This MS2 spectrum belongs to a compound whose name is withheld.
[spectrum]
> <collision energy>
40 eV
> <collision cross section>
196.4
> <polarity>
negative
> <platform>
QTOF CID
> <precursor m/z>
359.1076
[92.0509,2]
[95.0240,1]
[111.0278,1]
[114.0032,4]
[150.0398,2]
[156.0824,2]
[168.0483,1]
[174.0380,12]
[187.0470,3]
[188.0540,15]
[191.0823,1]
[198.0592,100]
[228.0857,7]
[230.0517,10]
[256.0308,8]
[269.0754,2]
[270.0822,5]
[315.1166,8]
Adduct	[M-H]-
Formula	C18H20N2O4S
Smiles	Cc1ccc(-c2nc(C(=O)N(CC(=O)O)C3CCOCC3)cs2)cc1
Name	2-{1-[2-(4-methylphenyl)-1,3-thiazol-4-yl]-N-(oxan-4-yl)formamido}acetic acid
